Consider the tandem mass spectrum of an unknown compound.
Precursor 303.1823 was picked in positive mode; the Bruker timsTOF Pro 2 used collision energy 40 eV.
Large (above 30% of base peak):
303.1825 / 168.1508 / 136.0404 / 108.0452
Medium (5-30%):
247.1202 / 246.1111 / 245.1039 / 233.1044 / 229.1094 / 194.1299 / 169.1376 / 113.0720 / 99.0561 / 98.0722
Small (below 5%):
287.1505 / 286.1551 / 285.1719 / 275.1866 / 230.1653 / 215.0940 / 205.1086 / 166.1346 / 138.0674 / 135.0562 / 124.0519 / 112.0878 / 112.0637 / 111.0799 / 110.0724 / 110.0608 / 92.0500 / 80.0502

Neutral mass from [M+H]+: 303.1823 - 1.0073 = 302.1750 Da.
Exam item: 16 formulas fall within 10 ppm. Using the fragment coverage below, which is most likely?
C16H22N4O2 +2.5 ppm, 94%
C14H27N2O3P -3.0 ppm, 64%
C11H23ClN8 +5.3 ppm, 87%
C9H19FN10O +7.6 ppm, 68%
Result: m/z 110.0608 explained (C6H8NO+, C16H22N4O2); not explained (C11H23ClN8).
Fragment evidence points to C16H22N4O2; deviation +2.5 ppm, 8 rings plus double bonds.
Candidate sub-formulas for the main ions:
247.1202 C12H15N4O2+, loss of butene (C4H8)
246.1111 C12H14N4O2+, loss of C4H9
245.1039 C12H13N4O2+, loss of C4H10
233.1044 C11H13N4O2+, loss of C5H10
229.1094 C12H13N4O+, loss of C4H10O
194.1299 C10H16N3O+, loss of C6H7NO
168.1508 C9H18N3+, loss of C7H5NO2
136.0404 C7H6NO2+, loss of C9H17N3
108.0452 C6H6NO+, loss of C10H17N3O
Substructures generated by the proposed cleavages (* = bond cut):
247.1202 *Cc1cc(NC(=O)c2cc(C)nc(O)c2)n(C)n1
246.1111 *Cc1cc(NC(=O)c2cc(C)nc(O)c2)n(C)n1
245.1039 *Cc1cc(NC(=O)c2cc(C)nc(O)c2)n(C)n1
233.1044 *c1cc(NC(=O)c2cc(C)nc(O)c2)n(C)n1
Best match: N-[3-(2,2-dimethylpropyl)-1-methyl-1H-pyrazol-5-yl]-2-hydroxy-6-methylpyridine-4-carboxamide (C16H22N4O2), SMILES Cc1cc(C(=O)Nc2cc(CC(C)(C)C)nn2C)cc(O)n1
